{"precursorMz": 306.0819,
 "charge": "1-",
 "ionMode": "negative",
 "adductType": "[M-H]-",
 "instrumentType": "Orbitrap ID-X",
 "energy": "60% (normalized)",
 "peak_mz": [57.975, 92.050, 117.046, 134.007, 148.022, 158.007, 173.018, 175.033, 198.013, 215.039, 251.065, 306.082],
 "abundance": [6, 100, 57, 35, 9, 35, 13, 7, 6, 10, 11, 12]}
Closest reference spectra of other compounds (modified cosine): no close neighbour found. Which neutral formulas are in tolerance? C16H13N5S (0.0 ppm), C17H19Cl2N (-0.9 ppm), C14H15FN3O2P (+1.9 ppm), C9H19F2NO6S (-3.1 ppm); 22 CHNOPSFCl formulas within 5 ppm. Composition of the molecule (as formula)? C16H13N5S. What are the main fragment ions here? 215.039 C10H7N4S-, 198.013 C10H4N3S-, 134.007 C7H4NS-, 92.050 C6H6N-. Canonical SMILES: Nc1[nH]nc(Nc2ccccc2)c1-c1nc2ccccc2s1.
